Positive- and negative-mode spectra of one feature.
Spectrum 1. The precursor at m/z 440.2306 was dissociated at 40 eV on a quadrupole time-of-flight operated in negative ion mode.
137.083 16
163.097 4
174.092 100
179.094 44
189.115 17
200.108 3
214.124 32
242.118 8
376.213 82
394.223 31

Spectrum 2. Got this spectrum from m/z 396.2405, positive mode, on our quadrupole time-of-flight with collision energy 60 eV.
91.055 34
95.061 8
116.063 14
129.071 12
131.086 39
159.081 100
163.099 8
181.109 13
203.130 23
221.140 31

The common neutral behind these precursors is 395.2324 from 440.2306 as [M+HCOO]-; 395.2332 from 396.2405 as [M+H]+.
Determine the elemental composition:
C22H29N5O2
Write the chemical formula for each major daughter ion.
from the [M+H]+ precursor, 221.140 C11H17N4O+, 203.130 C11H15N4+, 159.081 C11H11O+, 131.086 C10H11+, 91.055 C7H7+
Structure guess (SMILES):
CN(C)c1cc(N2CC(O)CC2CNC(=O)c2ccc3c(c2)CCCC3)ncn1
